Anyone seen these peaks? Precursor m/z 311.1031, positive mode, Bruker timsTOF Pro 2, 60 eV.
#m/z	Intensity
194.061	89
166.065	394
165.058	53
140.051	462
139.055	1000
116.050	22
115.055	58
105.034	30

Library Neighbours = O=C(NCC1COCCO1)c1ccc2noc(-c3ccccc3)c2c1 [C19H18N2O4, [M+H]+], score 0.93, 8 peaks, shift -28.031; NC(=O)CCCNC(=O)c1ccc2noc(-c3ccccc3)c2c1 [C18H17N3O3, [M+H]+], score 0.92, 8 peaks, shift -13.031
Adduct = [M+H]+
Neutral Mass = 310.0954
Candidate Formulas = C17H14N2O4 (+1.5 ppm), C9H19Cl2F3N4 (+6.2 ppm), C10H11FN8O3 (+6.5 ppm); 58 CHNOPSFCl formulas within 10 ppm
Formula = C17H14N2O4
Smiles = COC(=O)CNC(=O)c1ccc2noc(-c3ccccc3)c2c1
Name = methyl 2-[(3-phenyl-2,1-benzoxazol-5-yl)formamido]acetate
